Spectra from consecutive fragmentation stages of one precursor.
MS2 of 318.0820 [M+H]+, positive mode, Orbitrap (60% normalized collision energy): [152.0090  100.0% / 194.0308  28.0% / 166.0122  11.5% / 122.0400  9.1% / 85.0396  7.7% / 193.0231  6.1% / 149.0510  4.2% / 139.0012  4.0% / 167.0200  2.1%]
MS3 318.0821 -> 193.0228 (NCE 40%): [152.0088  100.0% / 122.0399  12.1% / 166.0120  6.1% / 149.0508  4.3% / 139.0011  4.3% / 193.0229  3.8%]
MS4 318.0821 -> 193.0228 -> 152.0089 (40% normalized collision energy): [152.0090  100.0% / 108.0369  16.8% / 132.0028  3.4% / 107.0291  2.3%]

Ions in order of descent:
C14H13FN5OS+ -(C5H7N3O)-> C9H6FN2S+ -(CHN2)-> C8H5FS+
Formula: C14H12FN5OS
Smiles: CC(=NNc1nc(-c2ccc(F)cc2)cs1)c1nonc1C
Name: N-[4-(4-Fluoro-phenyl)-3H-thiazol-2-ylidene]-N'-[1-(4-methyl-furazan-3-yl)-ethylidene]-hydrazine
